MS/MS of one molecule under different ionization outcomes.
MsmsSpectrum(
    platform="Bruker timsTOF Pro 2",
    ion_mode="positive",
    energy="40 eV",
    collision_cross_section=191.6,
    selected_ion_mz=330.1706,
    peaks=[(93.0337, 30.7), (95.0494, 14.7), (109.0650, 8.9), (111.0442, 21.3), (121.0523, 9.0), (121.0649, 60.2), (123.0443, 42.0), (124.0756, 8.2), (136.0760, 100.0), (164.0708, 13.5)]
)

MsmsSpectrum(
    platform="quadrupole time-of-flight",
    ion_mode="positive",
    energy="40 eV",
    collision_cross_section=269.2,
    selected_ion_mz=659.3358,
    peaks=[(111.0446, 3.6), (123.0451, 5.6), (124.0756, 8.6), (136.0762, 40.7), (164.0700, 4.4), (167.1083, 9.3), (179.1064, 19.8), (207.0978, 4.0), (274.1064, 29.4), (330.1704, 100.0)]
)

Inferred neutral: 329.1633 from 330.1706 as [M+H]+, 329.1643 from 659.3358 as [2M+H]+
Question: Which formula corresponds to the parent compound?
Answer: C19H23NO4
Question: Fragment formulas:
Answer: from the [M+H]+ precursor, 136.0760 C8H10NO+, 123.0443 C7H7O2+, 121.0649 C8H9O+, 111.0442 C6H7O2+, 93.0337 C6H5O+
Question: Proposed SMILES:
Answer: COc1ccc(NC(=O)COc2cccc(OCC(C)C)c2)cc1
